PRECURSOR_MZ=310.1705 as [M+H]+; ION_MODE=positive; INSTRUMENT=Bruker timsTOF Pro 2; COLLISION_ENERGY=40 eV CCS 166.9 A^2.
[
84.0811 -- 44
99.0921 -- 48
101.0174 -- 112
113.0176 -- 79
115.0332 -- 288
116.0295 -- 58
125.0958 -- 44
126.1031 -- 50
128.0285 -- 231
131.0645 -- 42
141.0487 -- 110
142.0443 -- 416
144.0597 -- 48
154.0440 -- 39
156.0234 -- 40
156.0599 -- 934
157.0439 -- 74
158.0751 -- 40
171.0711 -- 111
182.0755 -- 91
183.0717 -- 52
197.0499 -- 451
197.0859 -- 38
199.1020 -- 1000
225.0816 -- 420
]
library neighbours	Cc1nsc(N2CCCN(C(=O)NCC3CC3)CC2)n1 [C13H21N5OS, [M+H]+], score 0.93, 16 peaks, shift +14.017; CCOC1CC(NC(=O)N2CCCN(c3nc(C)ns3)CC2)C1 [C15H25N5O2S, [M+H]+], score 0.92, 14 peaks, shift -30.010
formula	C14H23N5OS
rdbe	6
smiles	N1(C(=O)NCC2CCC2)CCCN(c2nc(C)ns2)CC1
